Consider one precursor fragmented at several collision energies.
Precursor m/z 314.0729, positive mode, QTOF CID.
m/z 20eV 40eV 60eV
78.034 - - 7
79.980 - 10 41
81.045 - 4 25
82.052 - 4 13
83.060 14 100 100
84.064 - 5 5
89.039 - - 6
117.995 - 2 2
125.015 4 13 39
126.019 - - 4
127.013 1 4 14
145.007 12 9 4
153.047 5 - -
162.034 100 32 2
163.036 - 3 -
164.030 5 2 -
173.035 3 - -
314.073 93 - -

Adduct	[M+H]+
Formula	C13H16ClN3O2S
Smiles	CCC(NS(=O)(=O)c1cnn(C)c1)c1cccc(Cl)c1
Name	N-[1-(3-chlorophenyl)propyl]-1-methyl-1H-pyrazole-4-sulfonamide
